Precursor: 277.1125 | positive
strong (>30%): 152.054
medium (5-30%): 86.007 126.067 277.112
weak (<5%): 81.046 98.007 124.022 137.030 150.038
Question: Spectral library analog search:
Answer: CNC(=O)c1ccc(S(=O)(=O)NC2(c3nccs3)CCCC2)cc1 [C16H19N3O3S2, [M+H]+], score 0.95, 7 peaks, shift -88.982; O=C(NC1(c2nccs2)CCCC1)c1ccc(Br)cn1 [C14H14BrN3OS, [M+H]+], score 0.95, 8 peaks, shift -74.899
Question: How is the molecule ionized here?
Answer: [M+H]+
Question: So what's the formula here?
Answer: C13H16N4OS
Question: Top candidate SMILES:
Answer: O=C(Cn1cccn1)NC1(c2nccs2)CCCC1
Question: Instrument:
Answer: Bruker timsTOF Pro 2
Question: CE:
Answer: stepped 20/40/60 eV
